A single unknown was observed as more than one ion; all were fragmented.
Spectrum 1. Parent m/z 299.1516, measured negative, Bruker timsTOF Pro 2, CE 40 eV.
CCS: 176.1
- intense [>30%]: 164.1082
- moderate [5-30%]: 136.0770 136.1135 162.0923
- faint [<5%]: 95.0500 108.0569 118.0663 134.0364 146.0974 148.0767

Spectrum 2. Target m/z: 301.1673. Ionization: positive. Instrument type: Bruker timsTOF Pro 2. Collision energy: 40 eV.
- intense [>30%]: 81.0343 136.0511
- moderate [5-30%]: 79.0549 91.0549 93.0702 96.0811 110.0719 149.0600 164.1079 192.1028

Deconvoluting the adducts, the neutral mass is 300.1589 from 299.1516 as [M-H]-, 300.1600 from 301.1673 as [M+H]+.
{"formula": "C16H20N4O2", "fragments": "from the [M+H]+ precursor, 149.0600 C9H9O2+, 136.0511 C6H6N3O+, 110.0719 C5H8N3+, 93.0702 C7H9+, 81.0343 C5H5O+", "smiles": "Cc1nnccc1NC(=O)N1CCC(C)CC1c1ccco1"}
